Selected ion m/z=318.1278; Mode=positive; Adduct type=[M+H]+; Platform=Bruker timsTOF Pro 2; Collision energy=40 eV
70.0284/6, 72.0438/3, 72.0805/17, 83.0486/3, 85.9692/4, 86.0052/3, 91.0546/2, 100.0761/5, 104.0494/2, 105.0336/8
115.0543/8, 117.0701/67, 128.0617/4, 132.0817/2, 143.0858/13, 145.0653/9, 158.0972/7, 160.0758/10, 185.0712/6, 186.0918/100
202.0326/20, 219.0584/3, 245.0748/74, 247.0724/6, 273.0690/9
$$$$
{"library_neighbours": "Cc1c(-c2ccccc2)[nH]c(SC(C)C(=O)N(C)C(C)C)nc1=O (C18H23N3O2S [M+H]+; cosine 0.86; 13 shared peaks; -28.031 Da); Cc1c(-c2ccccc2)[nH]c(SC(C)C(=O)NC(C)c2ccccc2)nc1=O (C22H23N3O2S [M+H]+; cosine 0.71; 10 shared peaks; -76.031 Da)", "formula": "C16H19N3O2S", "rdbe": "9", "smiles": "Cc1c(-c2ccccc2)[nH]c(SC(C)C(=O)N(C)C)nc1=O"}
